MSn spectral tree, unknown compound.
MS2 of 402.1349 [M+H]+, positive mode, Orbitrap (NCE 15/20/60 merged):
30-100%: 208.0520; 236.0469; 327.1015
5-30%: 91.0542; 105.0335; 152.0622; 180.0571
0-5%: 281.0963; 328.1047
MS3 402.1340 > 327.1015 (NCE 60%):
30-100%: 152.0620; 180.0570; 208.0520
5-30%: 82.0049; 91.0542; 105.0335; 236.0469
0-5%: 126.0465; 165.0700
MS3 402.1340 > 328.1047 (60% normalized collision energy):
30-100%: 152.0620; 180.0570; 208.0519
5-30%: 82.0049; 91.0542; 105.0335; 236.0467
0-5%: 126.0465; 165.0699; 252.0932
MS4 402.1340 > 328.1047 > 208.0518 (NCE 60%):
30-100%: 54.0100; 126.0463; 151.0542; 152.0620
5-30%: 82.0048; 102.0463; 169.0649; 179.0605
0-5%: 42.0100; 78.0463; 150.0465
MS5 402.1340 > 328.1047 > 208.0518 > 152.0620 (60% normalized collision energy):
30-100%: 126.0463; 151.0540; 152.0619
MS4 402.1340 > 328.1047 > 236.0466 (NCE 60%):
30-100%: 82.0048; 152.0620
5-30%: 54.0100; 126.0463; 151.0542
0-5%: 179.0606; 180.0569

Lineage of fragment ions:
C24H20NO5+ -(C2H5NO2)-> C22H15O3+
{"formula": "C24H19NO5", "smiles": "O=C(O)CNC(=O)c1c(-c2ccccc2)oc2ccc(OCc3ccccc3)cc12"}
